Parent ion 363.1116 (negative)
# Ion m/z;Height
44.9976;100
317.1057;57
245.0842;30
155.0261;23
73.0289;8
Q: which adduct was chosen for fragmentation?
[M+HCOO]-
neutral_monoisotopic_mass:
318.1135
Candidate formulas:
C17H19ClN2O2 (-0.3 ppm), C11H20F2O8 (+2.4 ppm), C13H20FN2O4P (-3.4 ppm); 26 CHNOPSFCl formulas within 5 ppm
From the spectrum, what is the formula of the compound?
C17H19ClN2O2
What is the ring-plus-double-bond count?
9
Contained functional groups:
amide; benzene ring; pyridine; aryl chloride
Inferred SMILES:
Cc1cc(OC(C)C(=O)NCc2cccnc2)cc(C)c1Cl
MS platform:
Orbitrap ID-X
Which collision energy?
stepped or merged NCE 15/20/60
